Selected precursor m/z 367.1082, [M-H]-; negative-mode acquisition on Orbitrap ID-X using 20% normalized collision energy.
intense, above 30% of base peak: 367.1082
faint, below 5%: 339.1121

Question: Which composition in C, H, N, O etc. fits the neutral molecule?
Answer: C15H20N4O5S
Question: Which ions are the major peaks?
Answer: 339.1121 C14H19N4O4S-
Question: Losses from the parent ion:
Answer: CO (carbon monoxide) to 339.1121
Question: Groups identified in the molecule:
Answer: amide, sulfonamide, benzene ring
Question: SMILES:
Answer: c1(=O)[nH]c2cc(S(=O)(=O)NC(C)C(=O)NC(C)(C)C)ccc2[nH]c1=O
